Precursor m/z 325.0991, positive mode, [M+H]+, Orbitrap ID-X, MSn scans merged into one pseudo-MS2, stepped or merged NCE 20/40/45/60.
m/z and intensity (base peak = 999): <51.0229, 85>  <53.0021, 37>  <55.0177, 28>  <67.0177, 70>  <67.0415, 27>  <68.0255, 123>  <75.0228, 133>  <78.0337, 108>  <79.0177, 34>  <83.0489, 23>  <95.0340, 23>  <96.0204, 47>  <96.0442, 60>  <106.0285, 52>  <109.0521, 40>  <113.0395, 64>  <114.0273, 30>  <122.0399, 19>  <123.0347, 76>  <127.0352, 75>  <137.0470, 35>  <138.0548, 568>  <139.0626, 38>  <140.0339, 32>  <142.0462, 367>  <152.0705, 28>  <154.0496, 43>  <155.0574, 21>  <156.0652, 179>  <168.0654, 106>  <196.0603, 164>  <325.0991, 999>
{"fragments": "196.0603 C9H10NO4+; 168.0654 C8H10NO3+; 156.0652 C7H10NO3+; 142.0462 C7H6F2N+; 138.0548 C7H8NO2+; 96.0442 C5H6NO+; 78.0337 C5H4N+; 75.0228 C6H3+", "formula": "C15H14F2N2O4", "groups": "amide; alcohol; methoxy; benzene ring; pyridine; aryl fluoride", "smiles": "n1(CC(=O)Nc2ccc(F)cc2F)cc(OC)c(=O)cc1CO"}
